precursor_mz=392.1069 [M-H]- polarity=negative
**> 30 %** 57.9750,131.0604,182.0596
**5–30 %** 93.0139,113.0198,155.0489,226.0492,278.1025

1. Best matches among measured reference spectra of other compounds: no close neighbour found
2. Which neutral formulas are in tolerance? C21H19N3O3S (-1.4 ppm), C15H30Cl2FNOS2 (+3.0 ppm), C12H19F4N3O7 (-4.4 ppm), C18H21Cl2N5O (+4.7 ppm); 73 CHNOPSFCl formulas within 5 ppm
3. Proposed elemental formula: C21H19N3O3S
4. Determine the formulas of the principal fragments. 226.0492 C13H8NO3-, 57.9750 CNS-
5. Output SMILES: Cc1cc(C(=O)O)ccc1-c1ccc(C=NNC(=S)NCc2ccccc2)o1
6. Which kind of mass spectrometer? Orbitrap ID-X
7. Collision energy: NCE 60%
